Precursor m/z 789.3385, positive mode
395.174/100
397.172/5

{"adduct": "[2M+H]+", "formula": "C20H27ClN2O4", "instrument": "Bruker timsTOF Pro 2", "collision_energy": "20 eV", "ccs": "268.1"}
